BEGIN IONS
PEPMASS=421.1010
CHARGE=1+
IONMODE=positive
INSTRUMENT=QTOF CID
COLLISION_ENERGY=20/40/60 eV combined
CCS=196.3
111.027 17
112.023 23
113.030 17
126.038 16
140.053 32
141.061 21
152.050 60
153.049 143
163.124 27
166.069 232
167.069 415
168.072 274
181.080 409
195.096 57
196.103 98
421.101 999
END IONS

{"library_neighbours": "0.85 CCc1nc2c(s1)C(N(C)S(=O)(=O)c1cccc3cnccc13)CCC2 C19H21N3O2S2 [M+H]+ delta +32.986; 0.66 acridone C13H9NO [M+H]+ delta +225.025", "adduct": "[M+H]+", "formula": "C18H20N4O4S2", "fragments": "181.080 C9H13N2S+; 168.072 C8H12N2S+; 166.069 C9H12NS+", "groups": "sulfonamide, benzene ring, thiazole, pyrimidine", "smiles": "CCc1nc2c(s1)C(N(C)S(=O)(=O)c1ccc3[nH]c(=O)[nH]c(=O)c3c1)CCC2"}
